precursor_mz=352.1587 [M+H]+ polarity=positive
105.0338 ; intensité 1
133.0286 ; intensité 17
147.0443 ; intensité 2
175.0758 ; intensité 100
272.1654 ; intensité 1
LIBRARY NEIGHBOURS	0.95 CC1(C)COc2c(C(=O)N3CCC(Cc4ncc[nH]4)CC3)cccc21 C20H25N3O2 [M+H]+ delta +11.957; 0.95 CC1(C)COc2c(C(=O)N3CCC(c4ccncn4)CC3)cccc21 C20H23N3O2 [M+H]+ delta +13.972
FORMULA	C18H25NO4S
FRAGMENTS	175.0758 C11H11O2+, 133.0286 C8H5O2+
GROUPS	amide, sulfone, benzene ring, piperidine
SMILES	CC1(C)COc2c(C(=O)N3CCCCC3CS(C)(=O)=O)cccc21
INSTRUMENT	Bruker timsTOF Pro 2
COLLISION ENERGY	40 eV
CCS	178.1
